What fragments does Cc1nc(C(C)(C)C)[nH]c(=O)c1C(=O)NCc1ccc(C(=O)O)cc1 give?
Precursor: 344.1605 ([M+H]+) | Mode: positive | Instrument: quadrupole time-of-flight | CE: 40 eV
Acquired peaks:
84.0815 [18]  107.0499 [15] [C7H7O+]  110.0243 [11]  125.1078 [27] [C7H13N2+]  135.0445 [32] [C8H7O2+]  193.0976 [100] [C10H13N2O2+]
Ion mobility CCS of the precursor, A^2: 193.3
